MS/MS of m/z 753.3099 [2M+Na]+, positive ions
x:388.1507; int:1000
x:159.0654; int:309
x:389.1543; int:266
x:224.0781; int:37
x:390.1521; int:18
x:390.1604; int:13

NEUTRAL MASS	365.1600
FORMULA	C18H19N7O2
INSTRUMENT	Bruker timsTOF Pro 2
COLLISION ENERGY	60 eV
CCS	256.1
